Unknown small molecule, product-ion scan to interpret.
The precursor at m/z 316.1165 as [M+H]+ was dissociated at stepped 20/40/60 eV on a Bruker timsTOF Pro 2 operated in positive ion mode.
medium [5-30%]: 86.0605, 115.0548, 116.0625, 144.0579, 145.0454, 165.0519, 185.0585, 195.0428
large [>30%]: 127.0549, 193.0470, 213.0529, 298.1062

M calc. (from [M+H]+): 316.1165 - 1.0073 = 315.1092 Da
The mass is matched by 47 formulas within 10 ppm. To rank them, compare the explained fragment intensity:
C15H16F3NO3 +3.2 ppm, 100%
C18H15F2NO2 +6.8 ppm, 100%
C11H18N5O4P -1.3 ppm, 97%
C13H13N7O3 +3.9 ppm, 97%
The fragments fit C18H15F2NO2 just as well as C15H16F3NO3, but the true formula is C15H16F3NO3 (+3.2 ppm, RDBE 7).
Which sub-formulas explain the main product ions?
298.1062 C15H15F3NO2+, loss of water (H2O)
213.0529 C11H8F3O+, loss of C4H9NO2
145.0454 C10H6F+, loss of C5H11F2NO3
116.0625 C9H8+, loss of C6H9F3NO3
86.0605 C4H8NO+, loss of C11H9F3O2
Matched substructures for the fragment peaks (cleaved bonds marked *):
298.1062 *C(=O)C(C)CNC(=O)C1CC1c1ccc(C(F)(F)F)cc1
213.0529 *C(=O)C1CC1c1ccc(C(F)(F)F)cc1
116.0625 *c1ccc(C2CC2*)cc1
The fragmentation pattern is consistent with c1cc(C2CC2C(=O)NCC(C)C(=O)O)ccc1C(F)(F)F, formula C15H16F3NO3.
